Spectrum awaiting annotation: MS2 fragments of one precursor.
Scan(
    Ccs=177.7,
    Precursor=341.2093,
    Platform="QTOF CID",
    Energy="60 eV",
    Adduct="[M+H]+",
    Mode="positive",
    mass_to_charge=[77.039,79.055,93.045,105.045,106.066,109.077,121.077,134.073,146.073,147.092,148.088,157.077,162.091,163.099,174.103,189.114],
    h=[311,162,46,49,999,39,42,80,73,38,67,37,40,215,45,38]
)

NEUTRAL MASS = 340.2012
PRECURSOR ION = C18H25N6O+
FRAGMENTS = 163.099 C8H11N4+; 106.066 C7H8N+; 77.039 C6H5+
FORMULA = C18H24N6O
RDBE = 10
GROUPS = amide, secondary amine, aniline nitrogen, pyridine, pyrrolidine, pyrimidine
SMILES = Cc1ccc(CNC2CCN(c3nc(C(N)=O)nc(C)c3C)C2)cn1
